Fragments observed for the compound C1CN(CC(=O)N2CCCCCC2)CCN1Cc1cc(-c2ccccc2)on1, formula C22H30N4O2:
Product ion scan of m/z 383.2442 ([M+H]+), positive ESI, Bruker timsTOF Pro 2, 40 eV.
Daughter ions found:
strong (>30%): 98.084 111.092 256.145
medium (5-30%): 97.076 105.034 172.076 213.103 238.134 238.192
weak (<5%): 83.061 85.077 112.112 135.092 151.111 183.150 195.092 199.088 229.134 241.122 383.245
